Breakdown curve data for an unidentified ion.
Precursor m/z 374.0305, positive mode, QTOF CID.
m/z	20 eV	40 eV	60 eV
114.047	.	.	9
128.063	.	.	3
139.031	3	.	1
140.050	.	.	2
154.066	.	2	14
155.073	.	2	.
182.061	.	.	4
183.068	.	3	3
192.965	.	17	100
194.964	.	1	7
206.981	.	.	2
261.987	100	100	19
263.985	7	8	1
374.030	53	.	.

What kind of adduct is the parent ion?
[M+H]+
Give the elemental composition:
C17H13BrFN3O
Output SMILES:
Cn1c(C(=O)Nc2ccncc2F)ccc1-c1ccccc1Br
